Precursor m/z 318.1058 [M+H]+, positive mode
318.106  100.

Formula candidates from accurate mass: C19H15N3S (-0.5 ppm), C12H25Cl2NO2S (+0.7 ppm), C9H13F2N9S (+0.8 ppm), C17H17FNO2P (+1.4 ppm), C14H18F2NO3P (-2.2 ppm); 28 CHNOPSFCl formulas within 5 ppm. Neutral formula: C19H15N3S. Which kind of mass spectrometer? Orbitrap ID-X. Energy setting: NCE 20.
